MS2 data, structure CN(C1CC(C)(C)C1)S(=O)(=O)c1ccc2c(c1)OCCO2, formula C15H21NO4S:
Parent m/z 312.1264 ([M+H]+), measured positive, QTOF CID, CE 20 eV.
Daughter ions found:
high (30-100%)	199.007 [C8H7O4S+], 230.049 [C9H12NO4S+]
mid (5-30%)	83.086 [C6H11+], 135.045 [C8H7O2+]
low (0-5%)	151.040
Ion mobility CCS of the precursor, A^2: 169.4
